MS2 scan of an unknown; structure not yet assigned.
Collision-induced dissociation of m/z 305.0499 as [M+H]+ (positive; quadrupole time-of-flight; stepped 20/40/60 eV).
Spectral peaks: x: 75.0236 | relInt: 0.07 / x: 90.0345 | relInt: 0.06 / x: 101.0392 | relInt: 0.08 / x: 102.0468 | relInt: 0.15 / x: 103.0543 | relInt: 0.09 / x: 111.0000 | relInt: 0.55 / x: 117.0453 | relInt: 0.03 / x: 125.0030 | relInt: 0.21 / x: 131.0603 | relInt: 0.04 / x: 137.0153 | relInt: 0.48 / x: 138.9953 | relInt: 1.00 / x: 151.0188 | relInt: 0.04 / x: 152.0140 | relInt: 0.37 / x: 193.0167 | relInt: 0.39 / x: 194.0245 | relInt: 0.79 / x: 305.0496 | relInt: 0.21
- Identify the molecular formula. C15H10ClFN2O2
- What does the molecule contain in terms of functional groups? benzene ring; aryl fluoride; aryl chloride
- Canonical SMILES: Fc1ccccc1OCc1nnc(-c2cccc(Cl)c2)o1
